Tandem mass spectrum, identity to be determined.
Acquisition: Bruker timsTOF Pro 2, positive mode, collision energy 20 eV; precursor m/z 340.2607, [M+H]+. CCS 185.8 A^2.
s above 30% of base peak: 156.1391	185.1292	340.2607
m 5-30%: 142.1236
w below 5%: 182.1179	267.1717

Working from [M+H]+: M = 340.2607 - 1.0073 = 339.2534 Da.
Neutral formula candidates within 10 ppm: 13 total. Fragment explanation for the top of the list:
C11H33N9OS +1.6 ppm, 100%
C18H33N3O3 +3.6 ppm, 100%
C16H30FN7 -3.7 ppm, 58%
C12H34N7O2P +6.7 ppm, 57%
Coverage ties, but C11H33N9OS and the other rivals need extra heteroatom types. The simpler C18H33N3O3 is right (+3.6 ppm; RDBE 4).
How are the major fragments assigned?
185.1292 C9H17N2O2+, loss of C9H17NO
156.1391 C9H18NO+, loss of C9H16N2O2
142.1236 C8H16NO+, loss of C10H18N2O2
Bond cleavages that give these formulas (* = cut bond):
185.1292 *C(=O)NCCCC(=O)N(CC)CC
156.1391 *N1CCCC2(CCCCO2)C1
142.1236 *CCCC(=O)N(CC)CC
So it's N(CCCC(=O)N(CC)CC)C(=O)N1CCCC2(CCCCO2)C1, which fits C18H33N3O3.
